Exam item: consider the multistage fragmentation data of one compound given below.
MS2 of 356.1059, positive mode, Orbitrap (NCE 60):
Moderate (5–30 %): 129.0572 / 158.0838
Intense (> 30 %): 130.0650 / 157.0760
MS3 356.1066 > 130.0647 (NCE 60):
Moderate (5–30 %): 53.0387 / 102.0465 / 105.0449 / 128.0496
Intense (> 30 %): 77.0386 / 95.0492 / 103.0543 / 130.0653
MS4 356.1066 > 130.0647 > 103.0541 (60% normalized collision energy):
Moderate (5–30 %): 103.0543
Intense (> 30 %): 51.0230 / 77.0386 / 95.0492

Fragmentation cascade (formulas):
C18H18N3O3S+ -(C9H10N2O3S)-> C9H8N+ -(CHN)-> C8H7+
Adduct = [M+H]+
Formula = C18H17N3O3S
Smiles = CN(c1cccc2cccnc12)S(=O)(=O)c1ccc(C(=O)NC)cc1
